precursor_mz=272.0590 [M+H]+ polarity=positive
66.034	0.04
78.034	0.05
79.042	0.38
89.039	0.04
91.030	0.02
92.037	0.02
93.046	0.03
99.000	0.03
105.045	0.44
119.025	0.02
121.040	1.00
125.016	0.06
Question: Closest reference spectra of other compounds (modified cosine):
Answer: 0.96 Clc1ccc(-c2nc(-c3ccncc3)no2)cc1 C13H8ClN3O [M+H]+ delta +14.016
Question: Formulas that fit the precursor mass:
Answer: C14H10ClN3O (+1.8 ppm), C12H15ClNO2P (-4.3 ppm), C7H12F2N3O4P (-6.0 ppm), C12H14FNOS2 (+6.0 ppm), C7H4F3N9 (-9.0 ppm); 31 CHNOPSFCl formulas within 10 ppm
Question: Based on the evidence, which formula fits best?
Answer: C14H10ClN3O
Question: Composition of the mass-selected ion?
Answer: C14H11ClN3O+
Question: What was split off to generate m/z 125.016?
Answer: C7H5N3O
Question: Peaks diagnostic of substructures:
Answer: 125.016 = chlorobenzyl
Question: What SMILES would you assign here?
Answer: Cc1ccc(-c2nc(-c3ccncc3)no2)cc1Cl
Question: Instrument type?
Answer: Bruker timsTOF Pro 2
Question: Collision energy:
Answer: 60 eV
Question: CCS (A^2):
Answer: 168.0
